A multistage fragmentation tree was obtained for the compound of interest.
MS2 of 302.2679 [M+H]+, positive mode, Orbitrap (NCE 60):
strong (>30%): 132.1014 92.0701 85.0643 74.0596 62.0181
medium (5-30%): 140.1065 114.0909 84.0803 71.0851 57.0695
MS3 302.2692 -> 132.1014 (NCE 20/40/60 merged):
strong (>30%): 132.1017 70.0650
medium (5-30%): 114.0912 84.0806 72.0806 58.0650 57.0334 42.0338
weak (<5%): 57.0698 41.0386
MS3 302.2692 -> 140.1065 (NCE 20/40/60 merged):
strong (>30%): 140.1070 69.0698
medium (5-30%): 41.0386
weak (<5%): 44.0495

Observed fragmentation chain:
C17H36NO3+ -(C11H22O)-> C6H14NO2+
C17H36NO3+ -(C9H22O2)-> C8H14NO+
1. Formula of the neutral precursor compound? C17H35NO3
2. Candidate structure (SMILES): C(C)(C)(CC)OCC(O)CN1C(C)(C)CC(O)CC1(C)C
